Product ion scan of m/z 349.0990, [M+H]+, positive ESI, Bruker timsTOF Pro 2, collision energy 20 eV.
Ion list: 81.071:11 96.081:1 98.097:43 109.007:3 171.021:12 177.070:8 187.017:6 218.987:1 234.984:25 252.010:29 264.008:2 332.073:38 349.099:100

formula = C14H21ClN2O4S
smiles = COc1cc(Cl)c(S(=O)(=O)NC2CCCCC2N)cc1OC
name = N-[(1R,2R)-2-aminocyclohexyl]-2-chloro-4,5-dimethoxybenzene-1-sulfonamide
